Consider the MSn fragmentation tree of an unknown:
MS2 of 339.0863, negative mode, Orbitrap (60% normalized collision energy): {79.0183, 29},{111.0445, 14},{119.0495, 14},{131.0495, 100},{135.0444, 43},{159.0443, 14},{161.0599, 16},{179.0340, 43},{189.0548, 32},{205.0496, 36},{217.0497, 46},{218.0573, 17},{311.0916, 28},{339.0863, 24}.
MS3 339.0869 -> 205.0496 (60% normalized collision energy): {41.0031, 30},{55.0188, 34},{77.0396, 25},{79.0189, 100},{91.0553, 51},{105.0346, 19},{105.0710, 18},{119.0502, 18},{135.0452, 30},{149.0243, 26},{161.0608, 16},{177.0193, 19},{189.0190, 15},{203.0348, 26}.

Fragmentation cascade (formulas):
C19H15O6- -(C8H6O2)-> C11H9O4-
{"adduct": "[M-H]-", "formula": "C19H16O6", "class": "Phenylpropanoids and polyketides / Homoisoflavonoids", "name": "Methylophiopogonone A", "smiles": "o1cc(Cc2ccc3c(c2)OCO3)c(=O)c2c(O)c(C)c(O)c(C)c12"}
